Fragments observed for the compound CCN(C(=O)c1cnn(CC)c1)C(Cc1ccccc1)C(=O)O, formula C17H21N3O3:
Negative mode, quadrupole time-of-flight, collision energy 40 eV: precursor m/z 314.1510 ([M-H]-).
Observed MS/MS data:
S 30-100%: 95.061 [C5H7N2-]
M 5-30%: 91.055 [C7H7-], 103.055 [C8H7-], 166.099 [C8H12N3O-]
W 0-5%: 67.030 [C3H3N2-], 147.043 [C9H7O2-], 164.083 [C8H10N3O-]
CCS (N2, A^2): 245.5
